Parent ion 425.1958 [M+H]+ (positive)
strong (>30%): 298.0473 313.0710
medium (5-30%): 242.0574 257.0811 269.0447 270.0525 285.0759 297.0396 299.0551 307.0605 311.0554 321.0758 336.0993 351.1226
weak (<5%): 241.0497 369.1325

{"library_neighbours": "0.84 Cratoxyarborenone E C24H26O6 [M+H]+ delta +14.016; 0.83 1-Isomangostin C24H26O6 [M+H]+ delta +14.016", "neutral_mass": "424.1886", "formula": "C25H28O6", "fragments": "321.0758 C19H13O5+; 313.0710 C17H13O6+; 298.0473 C16H10O6+; 297.0396 C16H9O6+; 285.0759 C16H13O5+; 270.0525 C15H10O5+; 269.0447 C15H9O5+; 242.0574 C14H10O4+", "class": "Organoheterocyclic compounds / Benzopyrans", "np_class": "Shikimates and Phenylpropanoids; Xanthones", "smiles": "COc1cc2oc3cc(O)c(CC=C(C)C)c(O)c3c(=O)c2c(CC=C(C)C)c1OC", "name": "Cowaxanthone B", "instrument": "Orbitrap ID-X", "collision_energy": "60% (normalized)"}
